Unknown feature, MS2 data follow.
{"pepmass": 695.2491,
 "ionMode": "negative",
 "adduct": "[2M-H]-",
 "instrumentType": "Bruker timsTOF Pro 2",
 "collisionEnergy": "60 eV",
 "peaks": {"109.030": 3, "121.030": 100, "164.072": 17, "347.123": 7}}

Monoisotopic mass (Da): 348.1285. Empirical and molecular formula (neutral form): C18H18F2N2O3. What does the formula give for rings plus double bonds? 10. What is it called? N-(2,2-difluoro-2-phenylethyl)-8-hydroxy-2,3,4,5-tetrahydro-1,4-benzoxazepine-4-carboxamide. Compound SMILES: O=C(NCC(F)(F)c1ccccc1)N1CCOc2cc(O)ccc2C1.
